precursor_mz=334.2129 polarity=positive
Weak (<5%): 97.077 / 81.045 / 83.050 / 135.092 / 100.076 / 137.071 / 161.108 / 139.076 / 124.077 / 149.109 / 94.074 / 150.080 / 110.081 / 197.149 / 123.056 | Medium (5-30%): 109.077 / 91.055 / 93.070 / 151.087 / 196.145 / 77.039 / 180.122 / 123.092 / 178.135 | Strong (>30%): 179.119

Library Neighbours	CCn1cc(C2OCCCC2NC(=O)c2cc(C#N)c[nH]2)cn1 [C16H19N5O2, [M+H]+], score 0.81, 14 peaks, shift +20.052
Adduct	[M+H]+
Neutral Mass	333.2052
Formula	C18H27N3O3
Smiles	C1(NC(=O)C2CC23CCOCC3)CCCOC1c1cnn(CC)c1
Instrument	Bruker timsTOF Pro 2
Collision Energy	40 eV
Ccs	181.7
